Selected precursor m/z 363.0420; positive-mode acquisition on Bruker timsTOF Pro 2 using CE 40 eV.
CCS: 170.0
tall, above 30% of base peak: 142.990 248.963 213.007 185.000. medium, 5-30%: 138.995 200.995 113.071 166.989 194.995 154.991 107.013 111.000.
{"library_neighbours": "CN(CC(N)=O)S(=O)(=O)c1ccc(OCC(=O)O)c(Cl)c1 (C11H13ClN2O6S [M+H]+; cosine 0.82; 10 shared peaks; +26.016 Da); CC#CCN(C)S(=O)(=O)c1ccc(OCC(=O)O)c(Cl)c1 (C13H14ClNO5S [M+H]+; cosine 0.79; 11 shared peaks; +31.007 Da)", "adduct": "[M+H]+", "neutral_mass": "362.0339", "formula": "C13H15ClN2O6S", "name": "2-{2-chloro-4-[(3-methyl-5-oxopiperazin-1-yl)sulfonyl]phenoxy}acetic acid", "smiles": "CC1CN(S(=O)(=O)c2ccc(OCC(=O)O)c(Cl)c2)CC(=O)N1"}
